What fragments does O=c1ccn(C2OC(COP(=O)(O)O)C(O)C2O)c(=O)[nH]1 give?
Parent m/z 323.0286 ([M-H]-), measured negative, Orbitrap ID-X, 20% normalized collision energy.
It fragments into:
```text
moz:78.9585 | int:0.48 | ann:O3P-,
moz:96.9691 | int:0.38 | ann:H2O4P-,
moz:111.0195 | int:0.04 | ann:C4H3N2O2-,
moz:138.9795 | int:0.03 | ann:C2H4O5P-,
moz:150.9794 | int:0.04 | ann:C3H4O5P-,
moz:192.9888 | int:0.03,
moz:211.0005 | int:0.19,
moz:280.0216 | int:0.13 | ann:C8H11NO8P-,
moz:323.0271 | int:1.00 | ann:C9H12N2O9P-
```
